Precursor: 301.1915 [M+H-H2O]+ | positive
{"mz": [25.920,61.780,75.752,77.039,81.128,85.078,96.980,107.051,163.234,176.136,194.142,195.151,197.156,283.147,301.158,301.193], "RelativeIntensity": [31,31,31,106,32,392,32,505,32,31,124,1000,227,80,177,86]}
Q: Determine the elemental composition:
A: C18H26N2O3
Q: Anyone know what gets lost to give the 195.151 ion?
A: C7H6O
Q: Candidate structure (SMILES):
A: C(C(=O)N1CCN(Cc2ccc(O)cc2)CC1)C(C)(O)C1CC1
Q: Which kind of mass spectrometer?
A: Bruker timsTOF Pro 2
Q: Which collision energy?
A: stepped 20/40/60 eV
Q: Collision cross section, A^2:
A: 174.7
